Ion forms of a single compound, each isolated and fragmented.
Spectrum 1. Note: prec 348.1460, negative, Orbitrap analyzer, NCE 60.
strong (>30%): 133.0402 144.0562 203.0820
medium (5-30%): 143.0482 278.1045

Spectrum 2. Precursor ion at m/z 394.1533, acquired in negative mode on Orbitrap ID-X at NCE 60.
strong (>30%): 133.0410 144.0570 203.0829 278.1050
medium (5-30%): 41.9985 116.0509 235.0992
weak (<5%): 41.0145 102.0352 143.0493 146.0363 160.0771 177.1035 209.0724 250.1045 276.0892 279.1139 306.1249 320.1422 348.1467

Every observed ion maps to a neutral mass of 349.1533 from 348.1460 as [M-H]-; 349.1551 from 394.1533 as [M+HCOO]-.
Q: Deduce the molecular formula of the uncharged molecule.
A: C19H19N5O2
Q: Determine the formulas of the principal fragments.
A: from the [M+HCOO]- precursor, 278.1050 C15H12N5O-; 203.0829 C11H11N2O2-; 144.0570 C8H6N3-; 133.0410 C7H5N2O-; 116.0509 C8H6N-
Q: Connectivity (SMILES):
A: CC(C)C(=O)Nc1cccc(NC(=O)c2cccc(-c3ncn[nH]3)c2)c1
